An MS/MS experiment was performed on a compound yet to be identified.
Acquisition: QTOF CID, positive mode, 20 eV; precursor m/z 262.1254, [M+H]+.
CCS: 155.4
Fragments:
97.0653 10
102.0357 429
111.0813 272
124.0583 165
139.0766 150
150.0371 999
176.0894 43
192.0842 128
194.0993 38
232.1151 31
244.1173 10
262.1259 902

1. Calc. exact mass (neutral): 261.1176
2. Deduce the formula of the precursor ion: C12H18F2NO3+
3. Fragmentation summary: 192.0842 C8H12F2NO2+, 150.0371 C5H6F2NO2+, 124.0583 C4H8F2NO+, 111.0813 C7H11O+, 102.0357 C4H5FNO+
4. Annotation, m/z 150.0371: C5H6F2NO2+
5. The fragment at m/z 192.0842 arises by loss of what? C4H6O
6. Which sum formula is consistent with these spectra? C12H17F2NO3
7. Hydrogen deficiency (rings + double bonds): 4
8. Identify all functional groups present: amide
9. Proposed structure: C=C(C)C1OCCC1C(=O)N1CC(OC(F)F)C1
